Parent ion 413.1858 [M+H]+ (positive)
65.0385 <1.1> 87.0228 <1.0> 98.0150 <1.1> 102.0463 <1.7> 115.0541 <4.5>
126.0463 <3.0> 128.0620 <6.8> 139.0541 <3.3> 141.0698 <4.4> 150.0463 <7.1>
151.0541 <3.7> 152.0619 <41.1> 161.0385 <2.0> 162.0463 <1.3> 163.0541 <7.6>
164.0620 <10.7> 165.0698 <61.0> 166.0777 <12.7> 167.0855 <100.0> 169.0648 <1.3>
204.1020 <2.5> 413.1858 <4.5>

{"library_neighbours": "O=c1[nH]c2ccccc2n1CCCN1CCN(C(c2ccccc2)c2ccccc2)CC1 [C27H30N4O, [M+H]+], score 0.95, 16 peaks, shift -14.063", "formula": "C26H24N2O3", "groups": "lactone, urea, benzene ring, piperidine", "smiles": "O=C1OC2(CCN(C(=O)NC(c3ccccc3)c3ccccc3)CC2)c2ccccc21", "instrument": "Orbitrap ID-X, MSn scans merged into one pseudo-MS2", "collision_energy": "NCE 20/30/40/60 merged"}
